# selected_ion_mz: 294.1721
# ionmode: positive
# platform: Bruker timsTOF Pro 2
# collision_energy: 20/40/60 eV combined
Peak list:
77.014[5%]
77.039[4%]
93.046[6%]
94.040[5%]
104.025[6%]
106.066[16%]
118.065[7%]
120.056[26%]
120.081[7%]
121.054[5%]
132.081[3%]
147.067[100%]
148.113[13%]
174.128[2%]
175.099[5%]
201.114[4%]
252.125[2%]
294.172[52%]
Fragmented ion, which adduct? [M+H]+
Molecular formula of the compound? C17H19N5
What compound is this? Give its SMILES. c1(C#N)cnc(N2CCN(c3ccccc3)CC2CC)cn1
What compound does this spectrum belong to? 5-(2-ethyl-4-phenylpiperazin-1-yl)pyrazine-2-carbonitrile
